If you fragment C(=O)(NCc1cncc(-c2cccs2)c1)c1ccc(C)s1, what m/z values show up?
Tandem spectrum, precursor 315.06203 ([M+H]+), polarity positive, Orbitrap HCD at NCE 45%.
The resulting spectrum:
above 30% of base peak: 125.00555 [C6H5OS+]	174.03749 [C10H8NS+]
5-30%: 297.05231 [C16H13N2S2+]	315.06281 [C16H15N2OS2+]
below 5%: 147.02638	173.02974 [C10H7NS+]	189.04848 [C10H9N2S+]	192.04810	217.04355 [C11H9N2OS+]
